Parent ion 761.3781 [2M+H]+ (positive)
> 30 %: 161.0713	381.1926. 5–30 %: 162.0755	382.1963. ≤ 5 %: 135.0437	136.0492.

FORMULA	C21H24N4O3
GROUPS	amide, methoxy, benzene ring, pyridine, piperazine
SMILES	COc1cccc(C(=O)N2CCN(C(=O)c3ccc(NC4CC4)nc3)CC2)c1
INSTRUMENT	Bruker timsTOF Pro 2
COLLISION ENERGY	stepped 20/40/60 eV
CCS	276.1
